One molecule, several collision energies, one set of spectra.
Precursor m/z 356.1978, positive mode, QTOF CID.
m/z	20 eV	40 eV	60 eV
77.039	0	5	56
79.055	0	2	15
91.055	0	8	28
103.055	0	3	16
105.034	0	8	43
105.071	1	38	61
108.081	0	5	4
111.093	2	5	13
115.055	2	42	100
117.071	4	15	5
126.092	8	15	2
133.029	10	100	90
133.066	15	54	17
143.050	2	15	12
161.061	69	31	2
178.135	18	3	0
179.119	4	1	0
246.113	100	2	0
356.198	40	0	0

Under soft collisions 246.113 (C14H16NO3+) leads; under hard collisions 115.055 (C9H7+) leads.
ADDUCT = [M+H]+
FRAGMENTS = 246.113 C14H16NO3+; 178.135 C10H16N3+; 161.061 C10H9O2+; 143.050 C10H7O+; 133.066 C9H9O+; 133.029 C8H5O2+; 117.071 C9H9+; 115.055 C9H7+
FORMULA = C20H25N3O3
SMILES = Cc1nn(C)c(C)c1C1OCCC1NC(=O)c1ccccc1OC1CC1
NAME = 2-cyclopropoxy-N-[(2R,3S)-2-(1,3,5-trimethyl-1H-pyrazol-4-yl)oxolan-3-yl]benzamide
